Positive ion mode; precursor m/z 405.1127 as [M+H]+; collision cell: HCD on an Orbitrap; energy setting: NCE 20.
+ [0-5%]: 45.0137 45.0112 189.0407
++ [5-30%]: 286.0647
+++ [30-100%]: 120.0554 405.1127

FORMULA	C20H16N6O2S
FRAGMENTS	286.0647 C14H12N3O2S+; 120.0554 C6H6N3+
SMILES	Cc1sc(NC(=O)c2nccn3ccnc23)nc1-c1ccc2c(c1)CCC(=O)N2
